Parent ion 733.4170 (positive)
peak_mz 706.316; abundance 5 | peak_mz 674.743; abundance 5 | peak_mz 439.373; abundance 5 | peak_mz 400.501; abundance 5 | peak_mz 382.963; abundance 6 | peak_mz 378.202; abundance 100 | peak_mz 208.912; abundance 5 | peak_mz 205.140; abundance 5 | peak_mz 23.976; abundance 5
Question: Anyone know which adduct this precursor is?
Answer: [2M+Na]+
Question: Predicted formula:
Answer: C18H25N7O
Question: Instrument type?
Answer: Bruker timsTOF Pro 2
Question: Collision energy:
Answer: 40 eV
Question: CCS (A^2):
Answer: 264.5
